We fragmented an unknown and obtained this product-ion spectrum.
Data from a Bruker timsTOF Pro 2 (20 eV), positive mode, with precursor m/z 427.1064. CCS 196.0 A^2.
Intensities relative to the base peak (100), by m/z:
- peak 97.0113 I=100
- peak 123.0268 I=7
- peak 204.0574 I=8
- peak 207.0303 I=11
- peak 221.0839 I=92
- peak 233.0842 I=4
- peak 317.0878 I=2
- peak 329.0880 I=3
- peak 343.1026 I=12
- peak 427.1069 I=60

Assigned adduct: [M+H]+. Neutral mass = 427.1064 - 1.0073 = 426.0991 Da.
Of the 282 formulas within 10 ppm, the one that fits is C21H19FN4OS2 (+1.6 ppm, RDBE 14).
Fragment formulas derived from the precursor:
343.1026 C17H16FN4OS+, loss of C4H4S
233.0842 C11H10FN4O+, loss of C10H10S2
221.0839 C10H10FN4O+, loss of C11H10S2
204.0574 C10H7FN3O+, loss of C11H13NS2
123.0268 C7H7S+, loss of C14H13FN4OS
Fragment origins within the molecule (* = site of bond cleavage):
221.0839 *N(*)C(=O)c1nc(C)n(-c2ccc(F)cc2)n1
204.0574 *C(=O)c1nc(C)n(-c2ccc(F)cc2)n1
With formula C21H19FN4OS2, the structure that explains the spectrum is Cc1nc(C(=O)N(CCc2cccs2)Cc2cccs2)nn1-c1ccc(F)cc1.
